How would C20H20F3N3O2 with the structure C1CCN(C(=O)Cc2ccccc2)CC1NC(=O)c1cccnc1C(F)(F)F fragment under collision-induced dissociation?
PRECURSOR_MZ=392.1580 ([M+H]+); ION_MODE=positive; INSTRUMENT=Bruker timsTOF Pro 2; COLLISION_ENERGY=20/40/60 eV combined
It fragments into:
Major [above 30% of base peak]	91.0548 274.1165 [C12H15F3N3O+] 392.1584 [C20H21F3N3O2+]
Moderate [5-30%]	84.0814 [C5H10N+] 146.0221 [C6H3F3N+] 174.0172 [C7H3F3NO+] 257.0902 [C12H12F3N2O+]
Minor [below 5%]	202.1239
CCS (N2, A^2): 183.3
